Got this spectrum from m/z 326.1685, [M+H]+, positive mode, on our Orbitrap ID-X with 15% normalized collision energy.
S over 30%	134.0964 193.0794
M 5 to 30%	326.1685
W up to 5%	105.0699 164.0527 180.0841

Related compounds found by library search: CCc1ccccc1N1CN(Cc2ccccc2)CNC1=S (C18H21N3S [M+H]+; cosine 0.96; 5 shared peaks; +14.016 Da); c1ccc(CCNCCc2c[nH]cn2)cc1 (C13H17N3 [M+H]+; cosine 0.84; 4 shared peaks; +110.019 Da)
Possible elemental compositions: C19H23N3S (-0.1 ppm), C9H21F2N9S (+1.1 ppm), C15H26ClF2NO2 (-2.4 ppm), C16H21F2N3O2 (+3.2 ppm); 14 CHNOPSFCl formulas within 5 ppm
Formula: C19H23N3S
Key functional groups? tertiary amine; aniline nitrogen; benzene ring
Molecule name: 1-(2,3-dimethylphenyl)-5-(2-phenylethyl)-1,3,5-triazinane-2-thione
Translate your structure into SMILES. N1CN(CCc2ccccc2)CN(c2cccc(C)c2C)C1=S
